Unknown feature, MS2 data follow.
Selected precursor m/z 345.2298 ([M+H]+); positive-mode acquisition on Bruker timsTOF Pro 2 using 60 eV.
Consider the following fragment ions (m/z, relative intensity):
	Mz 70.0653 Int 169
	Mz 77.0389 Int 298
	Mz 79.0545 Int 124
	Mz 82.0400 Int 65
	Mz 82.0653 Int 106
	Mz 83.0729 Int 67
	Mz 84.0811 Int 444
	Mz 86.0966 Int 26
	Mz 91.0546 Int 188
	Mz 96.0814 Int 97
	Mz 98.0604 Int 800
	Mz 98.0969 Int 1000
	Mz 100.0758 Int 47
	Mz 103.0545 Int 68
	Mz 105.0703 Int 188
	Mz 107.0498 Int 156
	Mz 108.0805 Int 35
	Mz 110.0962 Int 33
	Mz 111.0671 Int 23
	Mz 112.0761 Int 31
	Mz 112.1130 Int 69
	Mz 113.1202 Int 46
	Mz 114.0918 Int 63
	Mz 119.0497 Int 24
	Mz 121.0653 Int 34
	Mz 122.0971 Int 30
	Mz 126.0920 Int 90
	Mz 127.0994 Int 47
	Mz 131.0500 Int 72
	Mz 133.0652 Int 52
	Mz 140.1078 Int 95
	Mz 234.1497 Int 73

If [M+H]+ is correct, the neutral compound is 345.2298 - 1.0073 = 344.2225 Da.
My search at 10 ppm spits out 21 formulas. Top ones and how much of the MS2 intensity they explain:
C16H29FN4O3 +0.4 ppm, 94%
C19H28N4O2 +3.8 ppm, 100%
C16H32N4O2S -6.0 ppm, 94%
C12H25FN10O +8.3 ppm, 98%
Of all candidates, C19H28N4O2 explains the product ions best (+3.8 ppm, RDBE 8).
Taking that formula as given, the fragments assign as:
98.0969 C6H12N+, loss of C13H17N3O2
98.0604 C5H8NO+, loss of C14H21N3O
91.0546 C7H7+, loss of C12H22N4O2
84.0811 C5H10N+, loss of C14H19N3O2
77.0389 C6H5+, loss of C13H24N4O2; phenyl
Substructure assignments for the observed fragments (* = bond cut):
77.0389 *c1ccccc1
ID: CC(C)n1ncnc1CN1CC(COc2ccccc2)OC(C)(C)C1  FORMULA: C19H28N4O2
